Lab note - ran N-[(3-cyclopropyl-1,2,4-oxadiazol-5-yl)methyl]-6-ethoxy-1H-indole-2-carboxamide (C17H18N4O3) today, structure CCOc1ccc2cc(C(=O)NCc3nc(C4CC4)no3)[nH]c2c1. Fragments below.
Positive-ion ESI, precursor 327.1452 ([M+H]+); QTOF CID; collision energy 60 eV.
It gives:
abundant: 105.0336, 132.0446
less abundant: 160.0396
low abundance: 133.0654, 160.0754, 188.0708
CCS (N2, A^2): 255.3
